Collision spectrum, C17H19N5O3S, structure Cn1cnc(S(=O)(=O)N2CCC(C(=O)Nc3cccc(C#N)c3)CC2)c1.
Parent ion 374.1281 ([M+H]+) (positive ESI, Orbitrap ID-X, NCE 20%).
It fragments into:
83.0602	4.3 [C4H7N2+]
98.0961	3.2
110.0599	2.5 [C6H8NO+]
131.0274	5.8
162.0330	2.7 [C4H8N3O2S+]
174.0333	9.7 [C5H8N3O2S+]
228.0803	60.3 [C9H14N3O2S+]
256.0751	100.0 [C10H14N3O3S+]
374.1280	59.5 [C17H20N5O3S+]
